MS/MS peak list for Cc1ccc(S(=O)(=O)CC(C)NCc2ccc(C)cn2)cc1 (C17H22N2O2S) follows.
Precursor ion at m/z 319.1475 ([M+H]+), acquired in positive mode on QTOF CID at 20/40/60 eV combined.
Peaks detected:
# Intense, 30-100%
106.0658, 319.1485
# Moderate, 5-30%
77.0391, 79.0545, 91.0547, 149.1083
# Faint, 0-5%
121.0789, 123.0924, 155.0170, 163.1236
Collision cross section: 175.0
